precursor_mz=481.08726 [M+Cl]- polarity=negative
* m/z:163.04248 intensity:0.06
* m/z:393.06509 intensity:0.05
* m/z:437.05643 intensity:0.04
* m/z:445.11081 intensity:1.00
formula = C21H23ClN4O3S
fragments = 445.11081 C21H22ClN4O3S-
smiles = O=c1c2ccccc2c(CNS(=O)(=O)c2cccc(Cl)c2)nn1CCN1CCCC1
instrument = Orbitrap ID-X
collision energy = NCE 20%
